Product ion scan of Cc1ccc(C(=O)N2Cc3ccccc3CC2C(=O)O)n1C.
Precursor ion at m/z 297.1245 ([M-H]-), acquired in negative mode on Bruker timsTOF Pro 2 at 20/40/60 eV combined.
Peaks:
94.0669: 19,
130.0669: 20,
137.0726: 3,
158.0612: 23,
235.1257: 2,
253.1350: 100,
297.1249: 62
